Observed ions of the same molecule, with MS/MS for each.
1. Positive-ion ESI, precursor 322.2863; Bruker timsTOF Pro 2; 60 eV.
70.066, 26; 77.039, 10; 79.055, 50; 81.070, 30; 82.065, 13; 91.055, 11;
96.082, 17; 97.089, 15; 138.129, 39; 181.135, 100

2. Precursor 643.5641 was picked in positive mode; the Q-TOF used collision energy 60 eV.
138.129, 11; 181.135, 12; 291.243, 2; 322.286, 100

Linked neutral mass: 321.2790 from 322.2863 as [M+H]+; 321.2784 from 643.5641 as [2M+H]+
Question: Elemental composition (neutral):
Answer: C19H35N3O
Question: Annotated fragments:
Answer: from the [M+H]+ precursor, 181.135 C10H17N2O+; 138.129 C9H16N+; 81.070 C6H9+; 79.055 C6H7+; 70.066 C4H8N+
Question: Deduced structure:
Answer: CC1CC(C)(C)CCC1NC(=O)NC1CC2CCCC(C1)N2C
